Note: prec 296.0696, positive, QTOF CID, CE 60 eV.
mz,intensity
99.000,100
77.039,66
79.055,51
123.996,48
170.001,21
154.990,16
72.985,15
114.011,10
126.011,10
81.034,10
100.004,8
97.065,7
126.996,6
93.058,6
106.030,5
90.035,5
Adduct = [M+H]+
Diagnostic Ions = 77.039 = phenyl
Formula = C14H14ClNO4
Name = 3-chloro-5-{7-oxabicyclo[2.2.1]heptane-2-amido}benzoic acid
Smiles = O=C(O)c1cc(Cl)cc(NC(=O)C2CC3CCC2O3)c1
